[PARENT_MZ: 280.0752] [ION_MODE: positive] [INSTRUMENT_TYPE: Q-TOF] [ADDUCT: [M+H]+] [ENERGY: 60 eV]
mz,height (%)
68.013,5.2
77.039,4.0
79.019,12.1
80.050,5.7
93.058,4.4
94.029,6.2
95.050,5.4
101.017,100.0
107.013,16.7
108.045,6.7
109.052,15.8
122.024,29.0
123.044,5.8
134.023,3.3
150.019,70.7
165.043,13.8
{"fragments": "109.052 C6H7NO+; 108.045 C6H6NO+; 101.017 C3H5N2S+", "formula": "C12H13N3O3S", "smiles": "COc1ccc(OC)c(NC(=O)c2snnc2C)c1"}
